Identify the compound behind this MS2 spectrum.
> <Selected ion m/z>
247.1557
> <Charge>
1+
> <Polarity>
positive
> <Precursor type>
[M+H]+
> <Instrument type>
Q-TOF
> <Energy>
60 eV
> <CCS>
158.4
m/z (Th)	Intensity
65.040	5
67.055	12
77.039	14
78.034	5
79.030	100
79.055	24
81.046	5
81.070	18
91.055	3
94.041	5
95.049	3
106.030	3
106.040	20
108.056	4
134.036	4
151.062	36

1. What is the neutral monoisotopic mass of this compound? 246.1481
2. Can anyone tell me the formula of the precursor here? C13H19N4O+
3. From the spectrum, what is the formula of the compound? C13H18N4O
4. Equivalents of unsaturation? 7
5. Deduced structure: NC(=O)c1ccc(N2CCC3CCCCC32)nn1
6. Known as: 6-(octahydro-1H-indol-1-yl)pyridazine-3-carboxamide
